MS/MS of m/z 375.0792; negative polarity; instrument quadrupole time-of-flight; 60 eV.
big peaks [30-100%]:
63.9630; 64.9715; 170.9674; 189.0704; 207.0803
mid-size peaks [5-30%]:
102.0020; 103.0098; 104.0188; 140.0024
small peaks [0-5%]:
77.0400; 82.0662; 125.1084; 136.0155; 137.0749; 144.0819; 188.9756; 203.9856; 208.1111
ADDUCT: [M-H]-
FORMULA: C15H21ClN2O5S
SMILES: Cc1c(C(=O)O)cc(Cl)cc1S(=O)(=O)NC(C)CN1CCOCC1
